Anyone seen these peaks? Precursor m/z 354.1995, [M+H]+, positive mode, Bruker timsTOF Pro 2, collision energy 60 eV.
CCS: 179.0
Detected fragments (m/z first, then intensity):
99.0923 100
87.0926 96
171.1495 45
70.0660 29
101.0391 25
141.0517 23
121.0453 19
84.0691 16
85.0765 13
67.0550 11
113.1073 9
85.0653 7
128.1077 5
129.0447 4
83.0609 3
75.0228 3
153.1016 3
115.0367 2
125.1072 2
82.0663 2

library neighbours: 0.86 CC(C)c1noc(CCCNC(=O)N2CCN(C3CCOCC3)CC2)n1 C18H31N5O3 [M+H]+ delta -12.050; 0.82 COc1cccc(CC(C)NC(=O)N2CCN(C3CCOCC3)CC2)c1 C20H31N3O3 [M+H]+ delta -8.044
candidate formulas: C20H29ClFNO (+0.2 ppm), C18H25F2N3O2 (+2.1 ppm), C15H32ClN3O2S (+5.2 ppm), C17H27N3O5 (-8.1 ppm); 35 CHNOPSFCl formulas within 10 ppm
formula: C18H25F2N3O2
fragments: 171.1495 C9H19N2O+; 141.0517 C8H7F2+; 121.0453 C8H6F+; 101.0391 C8H5+; 99.0923 C5H11N2+; 87.0926 C4H11N2+; 84.0691 C4H8N2+; 70.0660 C4H8N+
groups: tertiary amine; urea; benzene ring; piperazine; aryl fluoride
smiles: c1(F)cccc(F)c1CCNC(=O)N1CCN(C2CCOCC2)CC1
